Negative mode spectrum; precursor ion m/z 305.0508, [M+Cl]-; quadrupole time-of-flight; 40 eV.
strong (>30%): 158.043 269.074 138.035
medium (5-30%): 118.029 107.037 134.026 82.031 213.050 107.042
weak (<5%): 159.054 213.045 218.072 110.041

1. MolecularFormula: C12H12F2N2O3
2. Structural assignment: O=C1CCC(C(=O)Nc2ccc(OC(F)F)cc2)N1
